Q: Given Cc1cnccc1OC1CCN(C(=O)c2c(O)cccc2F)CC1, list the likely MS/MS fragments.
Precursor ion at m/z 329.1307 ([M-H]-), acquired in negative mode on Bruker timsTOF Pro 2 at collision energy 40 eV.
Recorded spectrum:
- s > 30 %: 108.0456 [C6H6NO-]
- m 5–30 %: 107.0377 [C6H5NO-] / 111.0259 [C6H4FO-] / 220.0776 [C12H11FNO2-]
CCS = 180.8
